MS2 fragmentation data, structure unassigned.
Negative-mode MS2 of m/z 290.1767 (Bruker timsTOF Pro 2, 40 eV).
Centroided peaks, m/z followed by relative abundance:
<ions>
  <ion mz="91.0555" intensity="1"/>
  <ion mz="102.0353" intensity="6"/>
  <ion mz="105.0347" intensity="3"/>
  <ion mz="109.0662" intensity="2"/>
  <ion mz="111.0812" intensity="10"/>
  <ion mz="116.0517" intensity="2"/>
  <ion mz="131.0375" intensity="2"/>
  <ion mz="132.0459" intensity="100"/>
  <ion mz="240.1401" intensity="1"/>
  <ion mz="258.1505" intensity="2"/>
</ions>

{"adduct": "[M-H]-", "precursor_ion": "C17H24NO3-", "formula": "C17H25NO3", "rdbe": "6", "smiles": "COCc1ccccc1C(=O)NCC1(C)CCCCC1O"}
